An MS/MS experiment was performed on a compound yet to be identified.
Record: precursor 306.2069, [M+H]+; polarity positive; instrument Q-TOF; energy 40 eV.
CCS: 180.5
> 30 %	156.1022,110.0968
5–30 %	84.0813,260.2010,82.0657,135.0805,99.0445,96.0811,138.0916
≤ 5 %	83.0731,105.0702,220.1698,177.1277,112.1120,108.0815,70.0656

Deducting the [M+H]+ adduct from the precursor gives 306.2069 - 1.0073 = 305.1996 Da.
There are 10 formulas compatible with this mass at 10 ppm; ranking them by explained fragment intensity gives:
C18H27NO3 +1.7 ppm, 100%
C11H24FN7O2 +6.8 ppm, 95%
C12H28N5O2P +5.1 ppm, 94%
C11H27N7OS -0.5 ppm, 85%
best_formula=C18H27NO3 ppm_error=+1.7 rdbe=6
Explained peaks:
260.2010 C17H26NO+, loss of formic acid (or H2O + CO) (CH2O2)
156.1022 C8H14NO2+, loss of C10H14O
138.0916 C8H12NO+, loss of C10H16O2
135.0805 C9H11O+, loss of C9H17NO2
110.0968 C7H12N+, loss of C11H16O3
99.0445 C5H7O2+, loss of C13H21NO
96.0811 C6H10N+, loss of C12H18O3
84.0813 C5H10N+, loss of C13H18O3; tetrahydropyridinium (piperidine type)
82.0657 C5H8N+, loss of C13H20O3
Cleavage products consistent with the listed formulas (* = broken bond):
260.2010 *C1CCCN(CCOc2ccc(C(C)C)c(C)c2)C1
156.1022 *CCN1CCCC(C(=O)O)C1
138.0916 *CCN1CCCC(C(*)=O)C1
110.0968 *CCN1CCCC(*)C1
All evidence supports C18H27NO3 with the connectivity Cc1cc(OCCN2CCCC(C(=O)O)C2)ccc1C(C)C.
